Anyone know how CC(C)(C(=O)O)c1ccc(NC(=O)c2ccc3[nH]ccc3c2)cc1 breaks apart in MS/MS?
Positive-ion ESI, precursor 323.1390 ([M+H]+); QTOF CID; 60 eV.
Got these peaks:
strong (>30%): 116.050 [C8H6N+]
medium (5-30%): 89.040 91.055 144.045 [C9H6NO+]
weak (<5%): 108.045 118.066 [C8H8N+]
